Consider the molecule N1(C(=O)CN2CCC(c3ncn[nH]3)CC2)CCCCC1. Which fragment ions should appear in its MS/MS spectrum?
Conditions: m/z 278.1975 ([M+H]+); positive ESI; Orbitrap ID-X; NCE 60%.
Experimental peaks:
| m/z | rel. int. |
|---|---|
| 70.0649 | 6 |
| 95.0602 | 2 |
| 96.0806 | 23 |
| 122.0712 | 100 |
| 165.1137 | 40 |
